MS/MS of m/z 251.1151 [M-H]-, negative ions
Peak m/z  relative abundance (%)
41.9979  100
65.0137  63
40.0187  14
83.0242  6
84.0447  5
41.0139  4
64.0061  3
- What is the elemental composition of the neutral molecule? C11H16N4O3
- Which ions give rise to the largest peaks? 41.9979 CNO-; 41.0139 CHN2-; 40.0187 C2H2N-
- Double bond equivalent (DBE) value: 6
- Which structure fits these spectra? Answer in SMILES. O=C1CC(C(=O)NCCCN2CCCC2=O)=NN1
- Which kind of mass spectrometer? Orbitrap ID-X
- Which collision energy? NCE 60%
